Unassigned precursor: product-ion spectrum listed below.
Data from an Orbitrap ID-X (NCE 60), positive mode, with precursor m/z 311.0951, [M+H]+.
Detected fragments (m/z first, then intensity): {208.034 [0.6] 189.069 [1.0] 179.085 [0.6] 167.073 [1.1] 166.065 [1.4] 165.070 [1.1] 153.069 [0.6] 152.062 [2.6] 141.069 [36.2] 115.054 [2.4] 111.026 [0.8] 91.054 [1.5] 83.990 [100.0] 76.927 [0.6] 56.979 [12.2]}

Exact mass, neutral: 310.0888. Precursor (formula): C16H15N4OS+. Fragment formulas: 141.069 C11H9+. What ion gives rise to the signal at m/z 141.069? C11H9+. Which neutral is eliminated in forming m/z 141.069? C5H6N4OS. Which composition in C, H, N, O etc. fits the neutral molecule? C16H14N4OS. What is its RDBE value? 12. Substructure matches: methoxy, benzene ring. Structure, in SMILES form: n1nc(COC)n2nc(Cc3cccc4ccccc34)sc12.
